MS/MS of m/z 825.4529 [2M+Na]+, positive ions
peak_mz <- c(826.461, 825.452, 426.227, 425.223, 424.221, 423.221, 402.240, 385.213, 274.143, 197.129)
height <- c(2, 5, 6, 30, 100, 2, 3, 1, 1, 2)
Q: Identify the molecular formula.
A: C22H31N3O4
Q: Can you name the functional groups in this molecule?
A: amide, benzene ring, piperidine
Q: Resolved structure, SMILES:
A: CC1CCCC(C)N1C(=O)COc1ccc(C(=O)NC2(CC(N)=O)CCC2)cc1
Q: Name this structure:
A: N-[1-(carbamoylmethyl)cyclobutyl]-4-[2-(2,6-dimethylpiperidin-1-yl)-2-oxoethoxy]benzamide
Q: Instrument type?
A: Bruker timsTOF Pro 2
Q: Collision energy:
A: 20/40/60 eV combined
Q: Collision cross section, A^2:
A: 282.0
